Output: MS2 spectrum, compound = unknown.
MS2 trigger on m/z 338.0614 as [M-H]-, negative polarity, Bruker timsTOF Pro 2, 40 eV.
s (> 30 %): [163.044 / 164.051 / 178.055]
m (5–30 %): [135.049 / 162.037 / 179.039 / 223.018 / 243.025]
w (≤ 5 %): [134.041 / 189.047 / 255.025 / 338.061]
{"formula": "C14H14FN3O4S", "smiles": "Cc1cnc(CNS(=O)(=O)c2cc3c(cc2F)NC(=O)CC3)o1"}
